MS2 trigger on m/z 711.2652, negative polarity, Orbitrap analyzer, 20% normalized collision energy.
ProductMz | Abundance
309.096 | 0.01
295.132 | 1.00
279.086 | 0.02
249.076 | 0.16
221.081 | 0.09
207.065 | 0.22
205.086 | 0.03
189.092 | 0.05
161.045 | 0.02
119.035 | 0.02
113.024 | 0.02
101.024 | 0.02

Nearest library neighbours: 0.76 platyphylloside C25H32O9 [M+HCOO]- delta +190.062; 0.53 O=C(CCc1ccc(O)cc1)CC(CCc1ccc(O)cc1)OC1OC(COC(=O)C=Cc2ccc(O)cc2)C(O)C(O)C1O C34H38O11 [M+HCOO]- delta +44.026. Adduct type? [M+HCOO]-. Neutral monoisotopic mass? 666.2676. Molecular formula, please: C36H42O12. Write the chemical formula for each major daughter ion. 295.132 C19H19O3-; 249.076 C13H13O5-; 221.081 C12H13O4-; 207.065 C11H11O4-; 189.092 C12H13O2-. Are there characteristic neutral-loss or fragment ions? 113.024 = hexuronic-acid or hexose ring fragment. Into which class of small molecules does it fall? Phenylpropanoids and polyketides > Diarylheptanoids > Linear diarylheptanoids. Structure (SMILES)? COc1ccc(C=CC(=O)OCC2OC(OC(CCc3ccc(O)cc3)CC(=O)CCc3ccc(O)cc3)C(O)C(O)C2O)cc1OC.
